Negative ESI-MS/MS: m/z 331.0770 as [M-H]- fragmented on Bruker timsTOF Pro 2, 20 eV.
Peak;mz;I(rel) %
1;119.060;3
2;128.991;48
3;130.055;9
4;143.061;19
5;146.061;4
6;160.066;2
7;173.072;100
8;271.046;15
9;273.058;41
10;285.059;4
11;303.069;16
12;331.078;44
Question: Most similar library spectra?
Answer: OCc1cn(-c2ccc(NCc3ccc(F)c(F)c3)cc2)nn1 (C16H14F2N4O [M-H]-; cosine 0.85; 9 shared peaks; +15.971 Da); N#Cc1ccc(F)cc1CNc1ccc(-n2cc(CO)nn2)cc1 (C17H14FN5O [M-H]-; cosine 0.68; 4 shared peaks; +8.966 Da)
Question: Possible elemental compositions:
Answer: C9H13F5N6S (+0.1 ppm), C12H23F2O2PS2 (-0.7 ppm), C16H14ClFN4O (+0.8 ppm), C8H21ClN6O2S2 (-4.0 ppm), C16H19ClF2OS (+8.9 ppm); 89 CHNOPSFCl formulas within 10 ppm
Question: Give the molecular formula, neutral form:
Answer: C16H14ClFN4O
Question: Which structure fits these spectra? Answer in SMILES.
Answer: OCc1cn(-c2ccc(NCc3ccc(F)c(Cl)c3)cc2)nn1
